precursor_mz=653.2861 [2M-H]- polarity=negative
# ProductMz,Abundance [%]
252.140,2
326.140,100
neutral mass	327.1471
formula	C19H21NO4
precursor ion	C38H41N2O8-
fragments	326.140 C19H20NO4-
smiles	O=C(O)C1CCOC1c1cncc(-c2cc(C)c(OC)cc2C)c1
instrument	Bruker timsTOF Pro 2
collision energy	20 eV
ccs	244.6
